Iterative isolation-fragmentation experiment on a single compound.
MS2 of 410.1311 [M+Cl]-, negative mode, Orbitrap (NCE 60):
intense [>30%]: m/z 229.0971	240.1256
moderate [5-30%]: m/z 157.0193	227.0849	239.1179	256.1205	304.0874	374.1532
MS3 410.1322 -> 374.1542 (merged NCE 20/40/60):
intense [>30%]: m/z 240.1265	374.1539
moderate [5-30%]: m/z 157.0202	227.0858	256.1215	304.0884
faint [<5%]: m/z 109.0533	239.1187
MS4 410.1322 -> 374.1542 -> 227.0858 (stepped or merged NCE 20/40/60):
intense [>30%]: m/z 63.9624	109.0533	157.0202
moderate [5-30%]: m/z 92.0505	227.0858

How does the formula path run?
C19H25ClN3O3S- -(ClH)-> C19H24N3O3S- -(C9H9NO)-> C10H15N2O2S-
So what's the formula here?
C19H25N3O3S
Assigned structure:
Cc1cccc(NC(=O)c2[nH]c(C)c(S(=O)(=O)N3CCCC3)c2C)c1C
Substance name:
N-(2,3-DIMETHYLPHENYL)-3,5-DIMETHYL-4-(PYRROLIDINE-1-SULFONYL)-1H-PYRROLE-2-CARBOXAMIDE
